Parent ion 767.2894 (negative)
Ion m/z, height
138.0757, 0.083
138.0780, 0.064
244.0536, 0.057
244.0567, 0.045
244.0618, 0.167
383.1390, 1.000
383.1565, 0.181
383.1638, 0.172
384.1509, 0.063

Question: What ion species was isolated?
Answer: [2M-H]-
Question: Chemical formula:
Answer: C17H20N8OS
Question: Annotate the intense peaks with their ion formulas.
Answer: 244.0536 C12H10N3OS-, 138.0780 C5H8N5-
Question: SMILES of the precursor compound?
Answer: Cc1cc2c(N3CCCC3C(=O)N3CCC(c4nn[nH]n4)C3)ncnc2s1
Question: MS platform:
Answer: Bruker timsTOF Pro 2
Question: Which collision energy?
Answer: 60 eV
Question: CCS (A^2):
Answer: 256.7
